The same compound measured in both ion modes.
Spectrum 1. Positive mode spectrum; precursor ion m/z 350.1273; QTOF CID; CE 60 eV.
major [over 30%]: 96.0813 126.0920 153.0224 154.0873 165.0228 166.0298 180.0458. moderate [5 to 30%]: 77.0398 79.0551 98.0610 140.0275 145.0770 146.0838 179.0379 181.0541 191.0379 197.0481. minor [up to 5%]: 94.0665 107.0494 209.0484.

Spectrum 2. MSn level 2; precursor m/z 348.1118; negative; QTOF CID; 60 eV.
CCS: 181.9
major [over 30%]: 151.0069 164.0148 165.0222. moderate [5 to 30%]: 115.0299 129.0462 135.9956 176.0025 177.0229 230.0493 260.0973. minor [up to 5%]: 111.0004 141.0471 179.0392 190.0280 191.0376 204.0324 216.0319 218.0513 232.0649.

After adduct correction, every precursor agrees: 349.1200 from 350.1273 as [M+H]+; 349.1191 from 348.1118 as [M-H]-.
1. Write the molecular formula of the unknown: C17H20ClN3O3
2. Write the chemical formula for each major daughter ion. from the [M-H]- precursor, 260.0973 C14H15ClN3-; 230.0493 C12H9ClN3-; 176.0025 C8H3ClN3-; 165.0222 C8H6ClN2-; 151.0069 C7H4ClN2-
3. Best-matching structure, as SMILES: O=C(O)C1C2CCC2CN1Cc1nc2cc(Cl)ccc2n1CCO
